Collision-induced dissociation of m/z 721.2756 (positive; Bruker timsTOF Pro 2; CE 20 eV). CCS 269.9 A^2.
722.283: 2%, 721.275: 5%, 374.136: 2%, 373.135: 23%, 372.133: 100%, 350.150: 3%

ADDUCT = [2M+Na]+
FORMULA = C20H19N3O3
FRAGMENTS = 372.133 C20H19N3NaO3+
